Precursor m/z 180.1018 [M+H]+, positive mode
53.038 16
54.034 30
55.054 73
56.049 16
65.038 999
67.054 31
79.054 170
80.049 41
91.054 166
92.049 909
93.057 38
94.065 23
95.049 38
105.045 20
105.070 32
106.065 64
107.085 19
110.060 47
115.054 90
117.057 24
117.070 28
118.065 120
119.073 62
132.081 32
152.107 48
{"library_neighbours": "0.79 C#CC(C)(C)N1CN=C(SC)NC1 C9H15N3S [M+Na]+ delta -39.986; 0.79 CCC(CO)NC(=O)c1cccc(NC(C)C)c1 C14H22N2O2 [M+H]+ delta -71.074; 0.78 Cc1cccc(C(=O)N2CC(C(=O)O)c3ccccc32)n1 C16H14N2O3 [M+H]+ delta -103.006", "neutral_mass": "179.0946", "candidate_formulas": "C10H13NO2 (-0.6 ppm), C5H14ClN5 (+4.2 ppm)", "formula": "C10H13NO2", "precursor_ion": "C10H14NO2+", "class": "Pyridinecarboxylic acids and derivatives", "smiles": "CCCCc1ccc(C(=O)O)nc1", "name": "fusaric acid", "reported_from": "Fusarium oxysporum, Fusarium fujikuroi, Gibberella nygamai and 2 more", "instrument": "Orbitrap ID-X", "collision_energy": "NCE 60%"}
